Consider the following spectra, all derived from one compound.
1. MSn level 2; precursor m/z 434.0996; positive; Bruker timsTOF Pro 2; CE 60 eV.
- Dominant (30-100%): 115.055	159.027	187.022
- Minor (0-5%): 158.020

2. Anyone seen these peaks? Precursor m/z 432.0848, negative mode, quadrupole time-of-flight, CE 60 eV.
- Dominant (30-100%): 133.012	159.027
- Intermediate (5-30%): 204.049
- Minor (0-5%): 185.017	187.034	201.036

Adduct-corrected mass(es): 433.0923 from 434.0996 as [M+H]+; 433.0921 from 432.0848 as [M-H]-.
Question: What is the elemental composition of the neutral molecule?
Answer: C23H19N3O2S2
Question: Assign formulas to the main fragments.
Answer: from the [M-H]- precursor, 204.049 C11H10NOS-, 159.027 C10H7S-
Question: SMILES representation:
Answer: CC(=O)NCc1ccc(-c2csc(NC(=O)c3sccc3-c3ccccc3)n2)cc1
Question: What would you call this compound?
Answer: N-{4-[4-(acetamidomethyl)phenyl]-1,3-thiazol-2-yl}-3-phenylthiophene-2-carboxamide
